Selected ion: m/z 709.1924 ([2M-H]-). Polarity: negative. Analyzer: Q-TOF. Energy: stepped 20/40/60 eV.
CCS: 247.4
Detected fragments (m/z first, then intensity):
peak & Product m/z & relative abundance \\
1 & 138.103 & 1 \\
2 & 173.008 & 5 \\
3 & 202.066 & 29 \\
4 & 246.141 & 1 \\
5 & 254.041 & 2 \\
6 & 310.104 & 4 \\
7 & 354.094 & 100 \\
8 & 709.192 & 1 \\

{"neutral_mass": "355.1002", "precursor_ion": "C30H35F2N6O8S2-", "fragments": "173.008 C7H6FO2S-", "formula": "C15H18FN3O4S", "rdbe": "8", "groups": "carboxylic acid; sulfonamide; benzene ring; pyrazole; aryl fluoride", "smiles": "c1nn(C(C)(C)C)cc1NS(=O)(=O)c1cc(C(=O)O)cc(F)c1C"}
